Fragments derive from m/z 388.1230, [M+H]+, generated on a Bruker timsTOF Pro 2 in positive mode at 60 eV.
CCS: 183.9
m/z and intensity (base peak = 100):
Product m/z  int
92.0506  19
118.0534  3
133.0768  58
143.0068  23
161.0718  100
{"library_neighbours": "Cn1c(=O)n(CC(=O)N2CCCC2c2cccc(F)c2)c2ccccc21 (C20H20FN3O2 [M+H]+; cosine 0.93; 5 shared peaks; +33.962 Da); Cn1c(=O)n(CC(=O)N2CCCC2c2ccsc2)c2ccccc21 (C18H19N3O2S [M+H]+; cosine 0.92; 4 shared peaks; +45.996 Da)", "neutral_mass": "387.1150", "candidate_formulas": "C20H19ClFN3O2 (+1.9 ppm), C16H12F3N9 (-2.7 ppm), C18H15F2N5O3 (+3.7 ppm), C13H21F4N5S2 (-4.5 ppm), C15H28Cl2NO4P (+6.3 ppm); 127 CHNOPSFCl formulas within 10 ppm", "formula": "C20H19ClFN3O2", "groups": "amide; benzene ring; imidazole; aryl fluoride; aryl chloride", "smiles": "Cn1c(=O)n(CC(=O)N(Cc2c(F)cccc2Cl)C2CC2)c2ccccc21"}
